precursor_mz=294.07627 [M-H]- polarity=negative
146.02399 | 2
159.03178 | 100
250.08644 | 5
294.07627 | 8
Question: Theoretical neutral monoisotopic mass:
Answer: 295.0845
Question: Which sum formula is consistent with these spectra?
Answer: C17H13NO4
Question: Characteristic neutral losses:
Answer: CO2 (carbon dioxide) to 250.08644
Question: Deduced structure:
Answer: c1(CC(C(=O)O)N2C(=O)c3ccccc3C2=O)ccccc1
Question: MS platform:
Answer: Orbitrap ID-X
Question: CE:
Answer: NCE 15%
